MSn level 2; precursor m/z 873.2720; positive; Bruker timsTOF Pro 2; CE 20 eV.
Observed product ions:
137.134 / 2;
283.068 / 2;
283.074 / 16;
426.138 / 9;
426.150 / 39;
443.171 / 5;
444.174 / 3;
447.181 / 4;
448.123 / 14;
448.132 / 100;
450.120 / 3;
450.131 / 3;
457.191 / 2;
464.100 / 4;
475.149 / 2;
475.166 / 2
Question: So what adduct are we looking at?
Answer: [2M+Na]+
Question: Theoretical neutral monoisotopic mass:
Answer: 425.1409
Question: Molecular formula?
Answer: C22H23N3O4S
Question: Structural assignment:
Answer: CN(CC(=O)Nc1cccc2ccccc12)C(=O)c1cccc(S(=O)(=O)N(C)C)c1
Question: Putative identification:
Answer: 2-{1-[3-(dimethylsulfamoyl)phenyl]-N-methylformamido}-N-(naphthalen-1-yl)acetamide
